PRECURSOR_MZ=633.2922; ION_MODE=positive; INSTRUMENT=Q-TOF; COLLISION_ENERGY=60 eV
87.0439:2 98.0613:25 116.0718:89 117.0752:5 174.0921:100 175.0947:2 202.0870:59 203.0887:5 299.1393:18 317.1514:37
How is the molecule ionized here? [2M+H]+. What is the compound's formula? C17H20N2O4. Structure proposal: O=C(O)C1CCN(C(=O)Cc2ccc(N3CCCC3=O)cc2)C1.
